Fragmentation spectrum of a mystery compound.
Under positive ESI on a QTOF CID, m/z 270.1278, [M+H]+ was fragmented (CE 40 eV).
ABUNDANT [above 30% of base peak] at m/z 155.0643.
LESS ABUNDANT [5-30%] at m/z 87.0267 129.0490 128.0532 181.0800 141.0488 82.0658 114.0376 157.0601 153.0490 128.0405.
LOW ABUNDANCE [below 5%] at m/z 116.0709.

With [M+H]+ as the ion type, we get M = 270.1278 - 1.0073 = 269.1205.
Neutral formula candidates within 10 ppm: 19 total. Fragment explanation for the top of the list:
C12H19N3O2S +2.7 ppm, 97%
C11H21ClFNO3 +4.2 ppm, 65%
C10H21FNO4P +4.8 ppm, 72%
With C12H19N3O2S, the peak at m/z 114.0376 becomes C5H8NS+; with C10H21FNO4P it stays unassigned.
We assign C12H19N3O2S, which fits the MS/MS peaks best (+2.7 ppm; RDBE = 5).
Candidate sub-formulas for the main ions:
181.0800 C9H13N2S+, loss of C3H7NO2
155.0643 C7H11N2S+, loss of C5H9NO2
153.0490 C7H9N2S+, loss of C5H11NO2
141.0488 C6H9N2S+, loss of C6H11NO2
129.0490 C5H9N2S+, loss of C7H11NO2
128.0405 C5H8N2S+, loss of C7H12NO2
116.0709 C5H10NO2+, loss of C7H10N2S
114.0376 C5H8NS+, loss of C7H12N2O2
82.0658 C5H8N+, loss of C7H12N2O2S
The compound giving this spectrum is methyl 2-[4-(4,5-dimethyl-1,3-thiazol-2-yl)piperazin-1-yl]acetate, C12H19N3O2S, SMILES COC(=O)CN1CCN(c2nc(C)c(C)s2)CC1.
